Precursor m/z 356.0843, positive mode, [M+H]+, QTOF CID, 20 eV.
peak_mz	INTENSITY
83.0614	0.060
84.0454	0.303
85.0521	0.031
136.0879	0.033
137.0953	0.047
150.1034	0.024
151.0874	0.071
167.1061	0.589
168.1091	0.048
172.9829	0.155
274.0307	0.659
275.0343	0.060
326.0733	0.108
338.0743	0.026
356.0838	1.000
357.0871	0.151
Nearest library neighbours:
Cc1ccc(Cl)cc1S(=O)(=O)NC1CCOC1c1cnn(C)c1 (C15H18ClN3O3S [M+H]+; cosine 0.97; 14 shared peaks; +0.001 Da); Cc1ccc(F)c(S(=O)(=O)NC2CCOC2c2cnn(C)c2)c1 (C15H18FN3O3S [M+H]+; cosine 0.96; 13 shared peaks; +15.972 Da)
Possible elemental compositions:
C15H15ClF5NO (+2.2 ppm), C9H20ClF2N3O5S (-2.8 ppm), C15H18ClN3O3S (+3.6 ppm); 116 CHNOPSFCl formulas within 10 ppm
Which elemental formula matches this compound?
C15H18ClN3O3S
What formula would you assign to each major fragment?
274.0307 C11H13ClNO3S+, 172.9829 C7H6ClOS+, 84.0454 C4H6NO+
Proposed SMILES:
Cc1c(Cl)cccc1S(=O)(=O)NC1CCOC1c1cnn(C)c1
Which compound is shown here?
3-chloro-2-methyl-N-[(2R,3S)-2-(1-methyl-1H-pyrazol-4-yl)oxolan-3-yl]benzene-1-sulfonamide
